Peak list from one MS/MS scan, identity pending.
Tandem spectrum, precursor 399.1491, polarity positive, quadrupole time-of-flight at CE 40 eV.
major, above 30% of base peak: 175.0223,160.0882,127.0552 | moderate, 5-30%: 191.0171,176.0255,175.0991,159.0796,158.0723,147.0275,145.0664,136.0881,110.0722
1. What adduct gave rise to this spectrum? [M+H]+
2. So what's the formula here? C20H22N4O3S
3. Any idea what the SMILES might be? COC1CC(c2nc(C3CC3)n[nH]2)N(S(=O)(=O)c2cccc3ccccc23)C1
